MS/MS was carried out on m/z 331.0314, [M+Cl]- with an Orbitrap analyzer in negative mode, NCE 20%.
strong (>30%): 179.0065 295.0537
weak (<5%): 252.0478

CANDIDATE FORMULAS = C10H11F3N2O5 (0.0 ppm), C15H14ClFO3 (+1.5 ppm), C13H13FN2O3S (-3.7 ppm), C10H15Cl2FN4O (+4.4 ppm), C11H12F4N2OS (+4.6 ppm); 28 CHNOPSFCl formulas within 5 ppm
FORMULA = C10H11F3N2O5
FRAGMENTS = 295.0537 C10H10F3N2O5-; 179.0065 C8HF2N2O-
SMILES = C(F)(F)(F)c1cn(C2CC(O)C(CO)O2)c(=O)[nH]c1=O
NAME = Trifluridine
